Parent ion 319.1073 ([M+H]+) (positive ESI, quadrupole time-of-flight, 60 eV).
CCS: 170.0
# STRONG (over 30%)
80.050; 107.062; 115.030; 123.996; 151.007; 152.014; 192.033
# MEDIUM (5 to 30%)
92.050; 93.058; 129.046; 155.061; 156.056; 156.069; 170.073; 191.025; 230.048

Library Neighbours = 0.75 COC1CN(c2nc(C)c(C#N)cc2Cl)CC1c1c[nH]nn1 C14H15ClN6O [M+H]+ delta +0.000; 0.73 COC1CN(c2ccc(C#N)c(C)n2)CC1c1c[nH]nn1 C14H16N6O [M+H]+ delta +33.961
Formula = C14H15ClN6O
Precursor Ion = C14H16ClN6O+
Smiles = COC1CN(c2ncc(Cl)c(C)c2C#N)CC1c1c[nH]nn1
